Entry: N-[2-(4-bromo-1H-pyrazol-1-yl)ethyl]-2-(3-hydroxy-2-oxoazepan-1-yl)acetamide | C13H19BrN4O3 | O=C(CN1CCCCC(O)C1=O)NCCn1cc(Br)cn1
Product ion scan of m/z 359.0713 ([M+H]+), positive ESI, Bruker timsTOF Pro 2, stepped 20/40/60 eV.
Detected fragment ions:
pico 70.0657 intens. 5 (C4H8N+)
pico 85.0655 intens. 8 (C5H9O+)
pico 114.0919 intens. 59 (C6H12NO+)
pico 142.0867 intens. 50 (C7H12NO2+)
pico 170.0817 intens. 100 (C8H12NO3+)
pico 213.1243 intens. 3 (C10H17N2O3+)
pico 341.0608 intens. 6 (C13H18BrN4O2+)
pico 359.0725 intens. 4 (C13H20BrN4O3+)
